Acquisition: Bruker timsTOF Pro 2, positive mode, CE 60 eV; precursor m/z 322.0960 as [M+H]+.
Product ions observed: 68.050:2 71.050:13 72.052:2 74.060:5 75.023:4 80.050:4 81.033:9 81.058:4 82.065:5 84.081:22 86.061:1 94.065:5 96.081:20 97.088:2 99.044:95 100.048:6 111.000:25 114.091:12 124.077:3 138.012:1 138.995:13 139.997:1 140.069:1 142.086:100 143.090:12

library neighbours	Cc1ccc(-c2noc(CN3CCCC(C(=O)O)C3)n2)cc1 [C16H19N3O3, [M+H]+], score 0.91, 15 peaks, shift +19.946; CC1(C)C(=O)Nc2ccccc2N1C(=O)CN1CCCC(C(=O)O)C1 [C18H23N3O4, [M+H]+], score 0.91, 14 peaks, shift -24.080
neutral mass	321.0880
candidate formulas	C15H16ClN3O3 (+2.2 ppm), C13H18ClF2N3S (+2.9 ppm), C15H16ClF4N (-6.3 ppm), C12H17ClF5NO (-9.8 ppm); 68 CHNOPSFCl formulas within 10 ppm
formula	C15H16ClN3O3
diagnostic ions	84.081 = tetrahydropyridinium (piperidine type)
smiles	o1nc(CN2CCCC(C(=O)O)C2)nc1-c1cccc(Cl)c1
